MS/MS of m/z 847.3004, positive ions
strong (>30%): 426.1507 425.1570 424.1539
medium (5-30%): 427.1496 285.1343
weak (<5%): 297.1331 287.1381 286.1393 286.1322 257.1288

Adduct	[2M+H]+
Formula	C22H22ClN5O2
Fragments	424.1539 C22H23ClN5O2+; 285.1343 C15H17N4O2+
Smiles	n1nc(C2CCCN(C(=O)C3CC(=O)N(c4cccc(Cl)c4)C3)C2)n2ccccc12
Name	1-(3-chlorophenyl)-4-(3-{[1,2,4]triazolo[4,3-a]pyridin-3-yl}piperidine-1-carbonyl)pyrrolidin-2-one
Instrument	Bruker timsTOF Pro 2
Collision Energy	stepped 20/40/60 eV
